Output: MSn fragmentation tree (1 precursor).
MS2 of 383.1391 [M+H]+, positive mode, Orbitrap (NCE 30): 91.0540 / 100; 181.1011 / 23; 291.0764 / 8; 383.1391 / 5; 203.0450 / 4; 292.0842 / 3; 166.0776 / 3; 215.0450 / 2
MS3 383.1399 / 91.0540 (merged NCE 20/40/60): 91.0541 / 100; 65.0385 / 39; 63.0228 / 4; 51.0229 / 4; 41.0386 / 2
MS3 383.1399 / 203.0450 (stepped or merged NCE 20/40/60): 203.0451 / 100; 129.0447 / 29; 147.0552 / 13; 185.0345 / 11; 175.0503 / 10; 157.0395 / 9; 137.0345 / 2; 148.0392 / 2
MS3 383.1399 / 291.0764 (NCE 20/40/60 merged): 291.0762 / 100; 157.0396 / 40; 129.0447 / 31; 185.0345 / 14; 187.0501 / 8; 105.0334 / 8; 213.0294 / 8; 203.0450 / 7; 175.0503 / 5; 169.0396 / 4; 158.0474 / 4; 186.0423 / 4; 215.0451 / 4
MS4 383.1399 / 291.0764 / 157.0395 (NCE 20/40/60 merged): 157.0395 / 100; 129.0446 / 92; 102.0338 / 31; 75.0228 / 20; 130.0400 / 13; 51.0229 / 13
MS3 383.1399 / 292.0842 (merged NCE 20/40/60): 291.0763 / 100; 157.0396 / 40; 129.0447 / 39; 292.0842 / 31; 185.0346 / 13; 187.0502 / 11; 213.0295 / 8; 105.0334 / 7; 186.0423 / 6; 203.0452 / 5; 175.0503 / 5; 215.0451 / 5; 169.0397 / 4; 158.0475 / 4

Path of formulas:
C24H19N2O3+, minus C17H12N2O3 gives C7H7+
C24H19N2O3+, minus C14H12 gives C10H7N2O3+
C24H19N2O3+, minus C7H8 gives C17H11N2O3+, minus C8H6O2 gives C9H5N2O+
C24H19N2O3+, minus C7H7 gives C17H12N2O3+
Formula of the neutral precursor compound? C24H18N2O3. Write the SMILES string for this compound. N#Cc1c[nH]c2cc(OCc3ccccc3)c(OCc3ccccc3)cc2c1=O.
